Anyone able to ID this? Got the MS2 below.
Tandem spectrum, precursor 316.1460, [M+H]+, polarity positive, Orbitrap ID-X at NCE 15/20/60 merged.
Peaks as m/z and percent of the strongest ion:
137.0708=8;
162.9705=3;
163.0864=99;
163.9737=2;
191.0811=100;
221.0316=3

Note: [M+H]+ assumed; M = 316.1460 - 1.0073 = 315.1387 Da.
Elemental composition C17H18FN3O2 (+1.3 ppm, RDBE 10), picked from 18 formulas within 5 ppm.
Major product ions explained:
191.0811 C10H11N2O2+, loss of C7H8FN
163.0864 C9H11N2O+, loss of C8H8FNO
137.0708 C7H9N2O+, loss of C10H10FNO
The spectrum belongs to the C17H18FN3O2 compound Cc1ccc(F)cc1NC(=O)C(C)n1nc2c(cc1=O)CCC2.
